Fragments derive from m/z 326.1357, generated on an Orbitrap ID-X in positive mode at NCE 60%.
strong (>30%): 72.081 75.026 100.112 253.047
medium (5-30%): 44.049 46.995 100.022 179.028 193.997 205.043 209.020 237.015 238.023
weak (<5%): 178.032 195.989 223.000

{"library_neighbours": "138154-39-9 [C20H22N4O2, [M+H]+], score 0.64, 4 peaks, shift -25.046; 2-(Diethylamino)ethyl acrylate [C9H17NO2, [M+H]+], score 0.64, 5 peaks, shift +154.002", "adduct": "[M+H]+", "candidate_formulas": "C15H23N3OS2 (+0.5 ppm), C14H25ClFNO2S (+1.7 ppm), C10H15F4N7O (+3.1 ppm), C14H19N3O6 (+3.2 ppm), C10H18F3N7S (-3.8 ppm); 23 CHNOPSFCl formulas within 5 ppm", "formula": "C15H23N3OS2", "smiles": "CCN(CC)CCOc1nc(SC)nc2sc(C)c(C)c12"}
